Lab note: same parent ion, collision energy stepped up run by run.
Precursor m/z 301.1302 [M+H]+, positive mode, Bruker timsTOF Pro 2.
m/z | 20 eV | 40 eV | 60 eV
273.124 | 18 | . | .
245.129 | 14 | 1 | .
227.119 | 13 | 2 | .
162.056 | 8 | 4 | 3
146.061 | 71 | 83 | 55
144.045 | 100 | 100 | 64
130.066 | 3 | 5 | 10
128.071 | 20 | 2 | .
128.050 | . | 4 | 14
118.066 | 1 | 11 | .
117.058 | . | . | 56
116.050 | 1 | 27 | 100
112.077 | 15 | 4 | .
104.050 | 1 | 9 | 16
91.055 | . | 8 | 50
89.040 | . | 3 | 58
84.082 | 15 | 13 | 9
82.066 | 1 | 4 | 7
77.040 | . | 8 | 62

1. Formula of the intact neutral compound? C15H16N4O3
2. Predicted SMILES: CC1(C(=O)O)CCN(C(=O)c2cn(-c3ccccc3)nn2)C1
